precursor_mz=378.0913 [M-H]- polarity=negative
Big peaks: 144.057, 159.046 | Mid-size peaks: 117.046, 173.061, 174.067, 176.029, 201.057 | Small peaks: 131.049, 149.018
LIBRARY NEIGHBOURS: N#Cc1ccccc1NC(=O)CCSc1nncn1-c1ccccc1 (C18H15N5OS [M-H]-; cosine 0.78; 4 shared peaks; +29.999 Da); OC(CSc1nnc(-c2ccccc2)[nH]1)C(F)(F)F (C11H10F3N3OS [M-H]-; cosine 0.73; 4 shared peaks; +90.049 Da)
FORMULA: C20H17N3O3S
SMILES: CCc1cc2c(CSc3nncn3-c3ccccc3)cc(=O)oc2cc1O
NAME: 6-ethyl-7-hydroxy-4-{[(4-phenyl-4H-1,2,4-triazol-3-yl)sulfanyl]methyl}-2H-chromen-2-one
INSTRUMENT: Bruker timsTOF Pro 2
COLLISION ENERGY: 60 eV
CCS: 179.8
